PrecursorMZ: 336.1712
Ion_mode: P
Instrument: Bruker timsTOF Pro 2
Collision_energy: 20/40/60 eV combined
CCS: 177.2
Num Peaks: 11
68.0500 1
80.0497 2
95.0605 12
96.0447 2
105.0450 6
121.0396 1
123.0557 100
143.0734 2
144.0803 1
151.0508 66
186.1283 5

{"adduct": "[M+H]+", "neutral_mass": "335.1634", "precursor_ion": "C20H22N3O2+", "fragments": "186.1283 C13H16N+; 151.0508 C7H7N2O2+; 123.0557 C6H7N2O+; 105.0450 C6H5N2+; 95.0605 C5H7N2+", "formula": "C20H21N3O2", "rdbe": "12", "groups": "amide; benzene ring", "smiles": "CCCN(C(=O)Cn1nc(C)ccc1=O)c1cccc2ccccc12"}
